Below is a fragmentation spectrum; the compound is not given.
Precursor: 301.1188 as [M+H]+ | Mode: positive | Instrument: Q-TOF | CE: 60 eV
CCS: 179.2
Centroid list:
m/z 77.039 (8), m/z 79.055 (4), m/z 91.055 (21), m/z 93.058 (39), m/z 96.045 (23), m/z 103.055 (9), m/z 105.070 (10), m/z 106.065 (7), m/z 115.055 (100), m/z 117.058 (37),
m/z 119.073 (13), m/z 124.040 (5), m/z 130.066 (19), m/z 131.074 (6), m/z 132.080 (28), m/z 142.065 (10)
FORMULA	C16H16N2O4
SMILES	Cc1cc(CC(=O)Nc2ccc(C3CC3C(=O)O)cc2)no1
